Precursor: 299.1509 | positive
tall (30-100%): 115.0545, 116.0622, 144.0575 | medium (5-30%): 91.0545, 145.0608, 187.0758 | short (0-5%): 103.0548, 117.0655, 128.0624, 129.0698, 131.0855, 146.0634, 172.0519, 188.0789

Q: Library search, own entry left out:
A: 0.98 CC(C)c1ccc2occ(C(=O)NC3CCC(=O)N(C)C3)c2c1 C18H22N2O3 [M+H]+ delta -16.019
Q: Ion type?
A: [M+H]+
Q: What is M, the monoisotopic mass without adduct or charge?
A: 298.1430
Q: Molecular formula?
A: C16H18N4O2
Q: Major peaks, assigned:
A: 187.0758 C12H11O2+, 116.0622 C9H8+, 115.0545 C9H7+, 91.0545 C7H7+
Q: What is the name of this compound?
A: N-[(1-methyl-1H-1,2,4-triazol-3-yl)methyl]-5-(propan-2-yl)-1-benzofuran-3-carboxamide
Q: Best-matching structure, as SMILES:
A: CC(C)c1ccc2occ(C(=O)NCc3ncn(C)n3)c2c1
Q: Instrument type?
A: Bruker timsTOF Pro 2
Q: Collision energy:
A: 60 eV
Q: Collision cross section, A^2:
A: 176.9
